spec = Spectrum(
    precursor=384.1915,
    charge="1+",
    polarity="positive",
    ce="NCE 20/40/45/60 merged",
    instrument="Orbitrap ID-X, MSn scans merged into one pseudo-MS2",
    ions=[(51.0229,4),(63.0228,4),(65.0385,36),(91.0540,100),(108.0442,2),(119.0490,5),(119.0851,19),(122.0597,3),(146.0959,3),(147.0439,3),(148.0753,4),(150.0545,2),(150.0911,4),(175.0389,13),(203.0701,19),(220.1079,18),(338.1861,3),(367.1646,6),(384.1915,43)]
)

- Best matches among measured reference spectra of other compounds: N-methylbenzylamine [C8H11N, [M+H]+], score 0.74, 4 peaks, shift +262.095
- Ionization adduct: [M+NH4]+
- Formula: C21H22N2O4
- Structure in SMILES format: CCOc1ccc2oc(C)c(C(=O)Nc3ccc(N(C)C(C)=O)cc3)c2c1
- Known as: 5-ETHOXY-2-METHYL-N-[4-(N-METHYLACETAMIDO)PHENYL]-1-BENZOFURAN-3-CARBOXAMIDE
